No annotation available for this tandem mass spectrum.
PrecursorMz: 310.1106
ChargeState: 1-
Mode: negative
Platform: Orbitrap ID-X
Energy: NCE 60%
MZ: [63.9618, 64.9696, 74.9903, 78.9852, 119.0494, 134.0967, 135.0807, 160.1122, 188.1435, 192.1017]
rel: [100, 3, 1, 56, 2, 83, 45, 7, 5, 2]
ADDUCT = [M-H]-
NEUTRAL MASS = 311.1191
PRECURSOR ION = C15H20NO4S-
FRAGMENTS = 134.0967 C9H12N-, 78.9852 CH3O2S-, 63.9618 O2S-
FORMULA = C15H21NO4S
SMILES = CC(C)c1ccc(OCC(=O)NC2CCS(=O)(=O)C2)cc1
